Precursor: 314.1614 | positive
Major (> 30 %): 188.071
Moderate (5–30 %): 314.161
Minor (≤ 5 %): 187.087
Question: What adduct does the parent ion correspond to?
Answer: [M+H]+
Question: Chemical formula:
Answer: C16H19N5O2
Question: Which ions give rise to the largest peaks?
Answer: 188.071 C11H10NO2+; 187.087 C11H11N2O+
Question: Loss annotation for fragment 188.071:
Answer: C5H10N4
Question: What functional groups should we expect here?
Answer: amide; lactam; benzene ring
Question: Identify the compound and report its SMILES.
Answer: CC(NC(=O)c1ccccc1N1CCCC1=O)c1nncn1C
Question: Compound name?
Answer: N-[1-(4-methyl-4H-1,2,4-triazol-3-yl)ethyl]-2-(2-oxopyrrolidin-1-yl)benzamide
Question: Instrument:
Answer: Orbitrap ID-X
Question: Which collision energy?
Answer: 20% (normalized)
